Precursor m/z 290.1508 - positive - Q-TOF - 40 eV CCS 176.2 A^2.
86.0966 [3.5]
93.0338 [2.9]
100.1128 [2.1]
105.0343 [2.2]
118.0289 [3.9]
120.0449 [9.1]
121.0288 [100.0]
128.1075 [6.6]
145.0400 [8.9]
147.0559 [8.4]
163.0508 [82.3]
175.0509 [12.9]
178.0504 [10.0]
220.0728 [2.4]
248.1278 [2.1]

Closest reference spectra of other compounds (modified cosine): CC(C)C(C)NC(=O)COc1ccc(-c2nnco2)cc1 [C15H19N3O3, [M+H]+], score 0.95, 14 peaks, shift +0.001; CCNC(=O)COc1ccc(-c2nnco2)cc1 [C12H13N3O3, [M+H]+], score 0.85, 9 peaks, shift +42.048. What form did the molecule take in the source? [M+H]+. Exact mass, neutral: 289.1426. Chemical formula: C15H19N3O3. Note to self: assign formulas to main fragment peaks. 175.0509 C9H7N2O2+; 163.0508 C8H7N2O2+; 147.0559 C8H7N2O+; 145.0400 C8H5N2O+; 120.0449 C7H6NO+. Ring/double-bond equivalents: 8. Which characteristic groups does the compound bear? amide, benzene ring. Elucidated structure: C(Oc1ccc(-c2nnco2)cc1)C(=O)NC(CC)CC.
